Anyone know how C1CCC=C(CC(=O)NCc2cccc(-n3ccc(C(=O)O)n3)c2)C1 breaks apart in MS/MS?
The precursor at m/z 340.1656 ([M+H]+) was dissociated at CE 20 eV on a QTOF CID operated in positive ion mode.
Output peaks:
s [>30%]:
95.086 [C7H11+]; 201.066 [C11H9N2O2+]; 322.156 [C19H20N3O2+]; 340.166 [C19H22N3O3+]
m [5-30%]:
97.102 [C7H13+]; 185.072 [C11H9N2O+]; 202.098 [C11H12N3O+]; 218.093 [C11H12N3O2+]; 226.062 [C12H8N3O2+]; 228.077 [C12H10N3O2+]; 244.072 [C12H10N3O3+]; 244.109 [C13H14N3O2+]; 304.145 [C19H18N3O+]
w [<5%]:
121.065 [C8H9O+]; 200.083 [C11H10N3O+]; 242.094 [C13H12N3O2+]; 279.150 [C18H19N2O+]; 298.156 [C17H20N3O2+]
Collision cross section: 183.1
